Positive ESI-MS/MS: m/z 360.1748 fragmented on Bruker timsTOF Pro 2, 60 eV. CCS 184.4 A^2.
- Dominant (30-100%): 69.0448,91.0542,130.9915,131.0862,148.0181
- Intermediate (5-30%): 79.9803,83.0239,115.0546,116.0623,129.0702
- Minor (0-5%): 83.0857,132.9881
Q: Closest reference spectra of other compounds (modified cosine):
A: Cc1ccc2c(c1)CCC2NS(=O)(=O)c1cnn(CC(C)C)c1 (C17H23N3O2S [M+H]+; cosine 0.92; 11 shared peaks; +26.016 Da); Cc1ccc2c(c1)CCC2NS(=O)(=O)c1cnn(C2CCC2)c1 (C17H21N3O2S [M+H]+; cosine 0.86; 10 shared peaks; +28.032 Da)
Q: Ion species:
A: [M+H]+
Q: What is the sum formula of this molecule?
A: C19H25N3O2S
Q: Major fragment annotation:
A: 131.0862 C10H11+; 130.9915 C3H3N2O2S+; 91.0542 C7H7+
Q: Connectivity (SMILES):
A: Cc1ccc2c(c1)CCC2NS(=O)(=O)c1cnn(C2CCCCC2)c1
